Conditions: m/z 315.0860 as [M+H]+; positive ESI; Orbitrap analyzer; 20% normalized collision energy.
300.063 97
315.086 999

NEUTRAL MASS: 314.0790
FORMULA: C17H14O6
NEUTRAL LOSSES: CH3 (a methyl radical) to 300.063
NP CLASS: Shikimates and Phenylpropanoids; Flavonoids; Flavonols
SMILES: COc1ccc(-c2oc3cc(O)cc(O)c3c(=O)c2OC)cc1
NAME: Ermanin
